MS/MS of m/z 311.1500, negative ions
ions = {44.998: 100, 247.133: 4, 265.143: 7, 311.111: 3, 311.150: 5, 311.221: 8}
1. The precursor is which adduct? [M+HCOO]-
2. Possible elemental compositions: C15H22O4 (0.0 ppm), C13H24F2OS (+0.8 ppm), C8H22N6O2S (-2.6 ppm); 6 CHNOPSFCl formulas within 5 ppm
3. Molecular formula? C15H22O4
4. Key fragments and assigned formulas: 265.143 C15H21O4-, 247.133 C15H19O3-, 44.998 CHO2-
5. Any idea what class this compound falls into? Terpene lactones
6. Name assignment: Zedoalactone c
7. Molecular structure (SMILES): OC1(C)CC2OC(=O)C(C)=C2CC2C1CCC2(C)O
8. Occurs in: Curcuma zedoaria, Curcuma phaeocaulis, Curcuma aeruginosa
9. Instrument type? Orbitrap ID-X
10. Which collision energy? 15% (normalized)
